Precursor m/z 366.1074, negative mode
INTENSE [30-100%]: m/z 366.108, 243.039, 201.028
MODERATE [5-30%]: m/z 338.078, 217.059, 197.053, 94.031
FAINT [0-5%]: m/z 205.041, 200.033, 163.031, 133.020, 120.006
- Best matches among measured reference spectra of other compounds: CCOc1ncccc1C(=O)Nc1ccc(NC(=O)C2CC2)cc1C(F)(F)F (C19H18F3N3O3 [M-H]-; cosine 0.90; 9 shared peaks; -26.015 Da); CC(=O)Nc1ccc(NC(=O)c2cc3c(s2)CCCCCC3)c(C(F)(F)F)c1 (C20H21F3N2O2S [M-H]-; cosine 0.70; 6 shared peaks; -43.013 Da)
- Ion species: [M-H]-
- Mass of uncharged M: 367.1144
- Formulas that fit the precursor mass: C17H16F3N3O3 (+0.8 ppm), C12H19F6N3OS (-1.7 ppm), C11H17F3N7O2P (+3.6 ppm), C14H17N5O7 (+5.1 ppm); 105 CHNOPSFCl formulas within 10 ppm
- What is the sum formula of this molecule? C17H16F3N3O3
- Which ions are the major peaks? 338.078 C15H11F3N3O3-, 243.039 C10H6F3N2O2-, 201.028 C8H4F3N2O-
- Give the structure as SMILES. CCOc1ncccc1C(=O)Nc1ccc(NC(C)=O)cc1C(F)(F)F
- Known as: N-[4-acetamido-2-(trifluoromethyl)phenyl]-2-ethoxypyridine-3-carboxamide
- Which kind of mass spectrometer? Bruker timsTOF Pro 2
- CE: stepped 20/40/60 eV
- CCS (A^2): 185.3
